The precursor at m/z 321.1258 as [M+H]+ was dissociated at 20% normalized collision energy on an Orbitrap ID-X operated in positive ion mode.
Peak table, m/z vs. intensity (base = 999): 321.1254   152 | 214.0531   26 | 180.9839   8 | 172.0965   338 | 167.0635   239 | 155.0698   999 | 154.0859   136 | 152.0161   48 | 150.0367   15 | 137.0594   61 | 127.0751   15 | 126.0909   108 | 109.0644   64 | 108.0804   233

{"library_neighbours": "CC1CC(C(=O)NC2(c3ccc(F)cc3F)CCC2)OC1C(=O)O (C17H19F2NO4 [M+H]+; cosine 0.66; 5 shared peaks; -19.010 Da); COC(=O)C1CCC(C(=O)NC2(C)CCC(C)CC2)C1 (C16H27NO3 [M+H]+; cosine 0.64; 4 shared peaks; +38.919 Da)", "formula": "C16H20N2O3S", "smiles": "Cc1cccc(NC(=S)NC(=O)CC2CC(C)(C)OC2=O)c1"}
